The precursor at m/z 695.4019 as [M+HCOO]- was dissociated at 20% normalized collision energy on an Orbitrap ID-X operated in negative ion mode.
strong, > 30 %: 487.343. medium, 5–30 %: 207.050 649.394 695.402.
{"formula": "C36H58O10", "fragments": "649.394 C36H57O10-, 487.343 C30H47O5-", "smiles": "CC1CCC2(C(=O)OC3OC(CO)C(O)C(O)C3O)CCC3(C)C(=CCC4C5(C)CCC(O)C(C)(CO)C5CCC43C)C2C1(C)O", "name": "Pedunculoside", "reported_from": "Ilex rotunda, Rubus ellipticus, among others"}
